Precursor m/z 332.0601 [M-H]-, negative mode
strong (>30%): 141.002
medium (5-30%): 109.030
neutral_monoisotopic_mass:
333.0671
Which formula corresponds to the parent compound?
C16H15NO5S
PRECURSOR_FORMULA:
C16H14NO5S-
Give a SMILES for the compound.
COC(=O)c1ccc(C(=O)NCC2COc3ccccc3O2)s1
Which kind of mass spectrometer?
Bruker timsTOF Pro 2
Which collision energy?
40 eV
Collision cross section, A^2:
182.1
